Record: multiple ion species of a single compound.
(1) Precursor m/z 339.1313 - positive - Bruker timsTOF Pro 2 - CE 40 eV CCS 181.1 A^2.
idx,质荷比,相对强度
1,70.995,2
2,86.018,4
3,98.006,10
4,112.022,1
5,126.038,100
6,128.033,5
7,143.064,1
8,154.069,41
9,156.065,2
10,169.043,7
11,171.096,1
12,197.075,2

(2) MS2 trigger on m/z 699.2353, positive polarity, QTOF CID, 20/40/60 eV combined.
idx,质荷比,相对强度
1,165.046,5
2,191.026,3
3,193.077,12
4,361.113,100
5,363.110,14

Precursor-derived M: 338.1240 from 339.1313 as [M+H]+, 338.1230 from 699.2353 as [2M+Na]+.
formula	C15H22N4OS2
fragments	from the [M+H]+ precursor, 169.043 C7H9N2OS+; 154.069 C8H12NS+; 126.038 C6H8NS+; 98.006 C4H4NS+
smiles	CC(C)(C)c1nc(CNC(=O)NCc2nc(C)c(C)s2)cs1
